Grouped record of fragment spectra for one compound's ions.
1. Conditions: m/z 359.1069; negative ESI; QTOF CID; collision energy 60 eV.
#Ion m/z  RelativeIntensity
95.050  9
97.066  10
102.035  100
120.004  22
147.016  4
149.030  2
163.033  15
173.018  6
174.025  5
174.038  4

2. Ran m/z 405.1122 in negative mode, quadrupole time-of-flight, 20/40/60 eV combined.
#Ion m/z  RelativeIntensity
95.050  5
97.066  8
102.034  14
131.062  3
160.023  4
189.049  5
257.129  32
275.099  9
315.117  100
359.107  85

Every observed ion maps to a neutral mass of 360.1142 from 359.1069 as [M-H]-; 360.1140 from 405.1122 as [M+HCOO]-.
So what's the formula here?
C18H20N2O4S
Annotate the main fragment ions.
from the [M-H]- precursor, 174.038 C10H8NS-; 102.035 C7H4N-; 97.066 C6H9O-; 95.050 C6H7O-
Structure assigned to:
2-(3-{[(1-hydroxycyclohexyl)formamido]methyl}phenyl)-1,3-thiazole-4-carboxylic acid
Enter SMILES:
O=C(O)c1csc(-c2cccc(CNC(=O)C3(O)CCCCC3)c2)n1
